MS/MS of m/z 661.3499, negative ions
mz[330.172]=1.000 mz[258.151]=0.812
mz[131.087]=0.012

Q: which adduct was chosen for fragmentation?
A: [2M-H]-
Q: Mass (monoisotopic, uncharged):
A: 331.1784
Q: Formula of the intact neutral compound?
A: C19H25NO4
Q: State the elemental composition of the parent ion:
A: C38H49N2O8-
Q: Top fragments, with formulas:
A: 330.172 C19H24NO4-; 258.151 C16H20NO2-
Q: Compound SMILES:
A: Cc1ccccc1C1CC1C(=O)N(CCC(=O)O)C1CCOCC1
Q: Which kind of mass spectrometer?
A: Bruker timsTOF Pro 2
Q: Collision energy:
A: 20/40/60 eV combined
Q: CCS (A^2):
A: 260.4
